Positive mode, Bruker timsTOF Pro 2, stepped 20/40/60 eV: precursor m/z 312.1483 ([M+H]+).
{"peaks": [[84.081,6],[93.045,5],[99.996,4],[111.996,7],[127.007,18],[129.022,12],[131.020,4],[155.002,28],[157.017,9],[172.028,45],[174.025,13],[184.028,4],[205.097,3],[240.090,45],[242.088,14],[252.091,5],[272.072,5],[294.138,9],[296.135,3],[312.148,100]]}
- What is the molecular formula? C15H22ClN3O2
- Elucidated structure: C1CCCC1NC(=O)c1cnc(NC(CC)CO)c(Cl)c1
